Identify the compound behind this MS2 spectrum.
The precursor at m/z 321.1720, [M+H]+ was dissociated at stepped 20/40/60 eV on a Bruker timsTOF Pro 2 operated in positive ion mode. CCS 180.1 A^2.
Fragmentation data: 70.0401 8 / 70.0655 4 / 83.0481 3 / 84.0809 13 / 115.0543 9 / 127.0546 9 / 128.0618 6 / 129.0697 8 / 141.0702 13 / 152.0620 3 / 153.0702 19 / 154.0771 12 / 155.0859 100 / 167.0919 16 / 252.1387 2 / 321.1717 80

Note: [M+H]+ assumed; M = 321.1720 - 1.0073 = 320.1647 Da.
28 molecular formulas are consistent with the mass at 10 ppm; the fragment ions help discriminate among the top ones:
C16H21FN4O2 -0.4 ppm, 100%
C9H21FN10S -2.5 ppm, 96%
C19H20N4O +3.2 ppm, 100%
C16H24N4OS -7.4 ppm, 99%
C12H17FN10 +8.0 ppm, 100%
Spectrum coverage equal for C19H20N4O and C12H17FN10. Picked C19H20N4O, +3.2 ppm, RDBE 12.
Breaking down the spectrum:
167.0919 C7H11N4O+, loss of C12H10
155.0859 C12H11+, loss of C7H10N4O
154.0771 C12H10+, loss of C7H11N4O
153.0702 C12H9+, loss of C7H12N4O
141.0702 C11H9+, loss of C8H12N4O
129.0697 C10H9+, loss of C9H12N4O
127.0546 C10H7+, loss of C9H14N4O
84.0809 C5H10N+, loss of C14H11N3O
70.0401 C2H4N3+, loss of C17H17NO
Fragments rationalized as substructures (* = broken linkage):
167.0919 *N(C(=O)Cn1cncn1)C1CC1
155.0859 *C(C)c1ccc2ccccc2c1
154.0771 *C(C)c1ccc2ccccc2c1
153.0702 *C(C)c1ccc2ccccc2c1
Everything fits n1(CC(=O)N(C2CC2)C(C)c2ccc3ccccc3c2)cncn1, a C19H20N4O molecule.
